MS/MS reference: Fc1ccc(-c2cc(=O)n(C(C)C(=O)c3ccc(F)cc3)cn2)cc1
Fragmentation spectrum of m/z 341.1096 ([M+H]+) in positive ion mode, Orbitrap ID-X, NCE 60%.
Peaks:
70.029:127 71.024:121 95.049:25 103.054:395[C8H7+] 121.045:430[C8H6F+] 122.040:113 123.024:282[C7H4FO+] 123.060:492[C8H8F+] 147.024:206 163.066:30[C9H8FN2+] 164.050:673 191.061:999[C10H8FN2O+]
